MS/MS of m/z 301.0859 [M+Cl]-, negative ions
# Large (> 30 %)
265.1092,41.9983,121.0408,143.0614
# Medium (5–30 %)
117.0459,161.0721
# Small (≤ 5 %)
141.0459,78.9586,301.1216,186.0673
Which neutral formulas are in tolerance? C11H19FO6 (-0.3 ppm), C15H14N4O (-1.0 ppm), C7H18N6O3S (+1.5 ppm), C14H18O5 (+4.0 ppm), C12H20F2O2S (+4.9 ppm); 11 CHNOPSFCl formulas within 5 ppm. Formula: C15H14N4O. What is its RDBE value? 11. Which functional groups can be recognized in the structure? amide; benzene ring; pyridine; imidazole. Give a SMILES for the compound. CC(NC(=O)c1cccnc1)c1nc2ccccc2[nH]1. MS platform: Orbitrap ID-X, MSn scans merged into one pseudo-MS2. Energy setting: stepped or merged NCE 15/20/40/60.
